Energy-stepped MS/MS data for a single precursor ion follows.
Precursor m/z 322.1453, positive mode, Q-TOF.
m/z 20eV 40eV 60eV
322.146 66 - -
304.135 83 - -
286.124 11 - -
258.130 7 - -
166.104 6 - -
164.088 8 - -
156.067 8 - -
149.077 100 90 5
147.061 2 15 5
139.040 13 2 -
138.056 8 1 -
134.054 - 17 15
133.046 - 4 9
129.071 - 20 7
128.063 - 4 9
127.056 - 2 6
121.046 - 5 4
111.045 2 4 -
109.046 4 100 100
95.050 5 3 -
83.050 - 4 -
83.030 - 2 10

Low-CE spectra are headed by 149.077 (C10H10F+); high-CE spectra are headed by 109.046 (C7H6F+).
1. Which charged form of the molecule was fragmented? [M+H]+
2. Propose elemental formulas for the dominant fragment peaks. 304.135 C17H19FNO3+, 286.124 C17H17FNO2+, 149.077 C10H10F+, 147.061 C10H8F+, 134.054 C9H7F+, 109.046 C7H6F+
3. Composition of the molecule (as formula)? C17H20FNO4
4. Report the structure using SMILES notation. O=C(NC1CC(c2ccccc2F)C1)C1=CC(O)C(O)C(O)C1
